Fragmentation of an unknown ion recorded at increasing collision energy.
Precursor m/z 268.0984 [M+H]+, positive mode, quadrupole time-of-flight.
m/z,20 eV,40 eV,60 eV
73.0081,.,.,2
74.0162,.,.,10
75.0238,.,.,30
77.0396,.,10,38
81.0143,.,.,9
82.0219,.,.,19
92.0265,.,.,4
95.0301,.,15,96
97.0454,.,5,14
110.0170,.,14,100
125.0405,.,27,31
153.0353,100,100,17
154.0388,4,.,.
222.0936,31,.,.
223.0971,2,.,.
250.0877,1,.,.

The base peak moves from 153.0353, C8H6FO2+, at the lowest energy to 110.0170, C6H3FO+, at the highest.
Q: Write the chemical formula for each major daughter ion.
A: 222.0936 C12H13FNO2+, 153.0353 C8H6FO2+, 125.0405 C7H6FO+, 110.0170 C6H3FO+, 97.0454 C6H6F+, 95.0301 C6H4F+, 82.0219 C5H3F+
Q: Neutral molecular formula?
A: C13H14FNO4
Q: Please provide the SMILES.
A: COc1cccc(C(=O)NC2(C(=O)O)CCC2)c1F
